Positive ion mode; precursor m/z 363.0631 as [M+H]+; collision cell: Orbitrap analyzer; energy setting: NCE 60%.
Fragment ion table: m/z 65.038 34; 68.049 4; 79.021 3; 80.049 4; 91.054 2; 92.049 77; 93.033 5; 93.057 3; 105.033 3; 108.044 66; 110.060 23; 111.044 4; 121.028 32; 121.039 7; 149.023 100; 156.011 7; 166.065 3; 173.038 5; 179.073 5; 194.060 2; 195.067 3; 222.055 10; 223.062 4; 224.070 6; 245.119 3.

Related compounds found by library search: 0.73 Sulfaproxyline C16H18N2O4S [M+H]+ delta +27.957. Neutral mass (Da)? 362.0573. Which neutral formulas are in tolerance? C10H16ClF5O6 (+0.7 ppm), C17H7FN6O3 (-1.5 ppm), C16H15Cl2F3N2 (-1.7 ppm), C16H14N2O6S (-4.0 ppm), C12H10F4N6OS (-4.1 ppm); 80 CHNOPSFCl formulas within 5 ppm. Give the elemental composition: C16H14N2O6S. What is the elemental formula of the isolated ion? C16H15N2O6S+. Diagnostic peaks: 105.033 = benzoyl. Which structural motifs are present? carboxylic acid; amide; sulfonamide; benzene ring. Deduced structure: CC(=O)NS(=O)(=O)c1ccc(NC(=O)c2ccccc2C(=O)O)cc1. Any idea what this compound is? Phthalylsulfacetamide.
